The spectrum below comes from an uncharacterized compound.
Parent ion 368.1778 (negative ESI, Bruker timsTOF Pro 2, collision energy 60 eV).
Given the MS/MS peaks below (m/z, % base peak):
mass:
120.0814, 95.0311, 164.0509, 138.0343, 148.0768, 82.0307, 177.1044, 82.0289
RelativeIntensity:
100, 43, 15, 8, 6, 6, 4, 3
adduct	[M-H]-
formula	C21H24FN3O2
smiles	Cc1ccc(NC(=O)CN2CCN(C(=O)c3ccc(F)cc3)CC2)cc1C
